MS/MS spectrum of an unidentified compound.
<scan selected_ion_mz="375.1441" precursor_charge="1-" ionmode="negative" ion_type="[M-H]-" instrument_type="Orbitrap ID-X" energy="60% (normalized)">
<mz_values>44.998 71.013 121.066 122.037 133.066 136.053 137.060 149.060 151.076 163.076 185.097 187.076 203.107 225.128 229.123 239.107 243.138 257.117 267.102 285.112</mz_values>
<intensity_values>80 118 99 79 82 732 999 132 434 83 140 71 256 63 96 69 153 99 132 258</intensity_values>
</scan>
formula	C20H24O7
groups	lactone; ketone; alcohol
smiles	C=C1C(O)C2(O)OCC34C(CC5C(C)=CC(=O)C(O)C5(C)C23)OC(=O)CC14
name	Ailanthone
reported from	Ailanthus altissima
